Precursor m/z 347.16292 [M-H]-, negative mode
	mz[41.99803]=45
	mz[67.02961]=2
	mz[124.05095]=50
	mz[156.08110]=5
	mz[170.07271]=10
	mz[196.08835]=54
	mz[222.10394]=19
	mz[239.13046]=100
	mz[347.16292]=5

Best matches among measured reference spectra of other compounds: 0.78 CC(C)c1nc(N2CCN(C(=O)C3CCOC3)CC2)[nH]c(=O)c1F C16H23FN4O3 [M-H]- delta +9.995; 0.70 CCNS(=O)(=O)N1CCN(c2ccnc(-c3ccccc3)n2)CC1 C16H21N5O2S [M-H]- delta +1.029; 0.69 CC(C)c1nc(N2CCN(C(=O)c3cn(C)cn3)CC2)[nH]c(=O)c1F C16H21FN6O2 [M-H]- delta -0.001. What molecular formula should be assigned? C16H21FN6O2. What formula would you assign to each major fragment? 124.05095 C5H6N3O-, 41.99803 CNO-. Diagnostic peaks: 41.99803 = cyanate. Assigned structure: CC(C)c1nc(N2CCN(C(=O)Cn3cccn3)CC2)[nH]c(=O)c1F. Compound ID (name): 5-fluoro-6-(propan-2-yl)-2-{4-[2-(1H-pyrazol-1-yl)acetyl]piperazin-1-yl}-3,4-dihydropyrimidin-4-one. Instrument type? Orbitrap ID-X. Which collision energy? NCE 45.
